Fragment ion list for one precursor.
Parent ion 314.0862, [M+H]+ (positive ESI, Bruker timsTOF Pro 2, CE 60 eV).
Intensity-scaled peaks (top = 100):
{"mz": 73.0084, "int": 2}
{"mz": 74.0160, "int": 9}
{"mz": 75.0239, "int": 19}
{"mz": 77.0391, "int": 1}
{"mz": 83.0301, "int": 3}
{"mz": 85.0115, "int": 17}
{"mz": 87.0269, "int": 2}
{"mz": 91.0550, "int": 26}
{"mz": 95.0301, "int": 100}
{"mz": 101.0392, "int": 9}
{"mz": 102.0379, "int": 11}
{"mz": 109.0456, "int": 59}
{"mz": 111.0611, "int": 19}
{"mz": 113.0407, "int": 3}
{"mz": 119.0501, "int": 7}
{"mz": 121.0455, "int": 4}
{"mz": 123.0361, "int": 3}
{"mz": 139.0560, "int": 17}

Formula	C14H16FNO4S
Groups	carboxylic acid, amide, thioether, benzene ring, aryl fluoride
Smiles	CC(Oc1cccc(F)c1)C(=O)NC1(C(=O)O)CCSC1
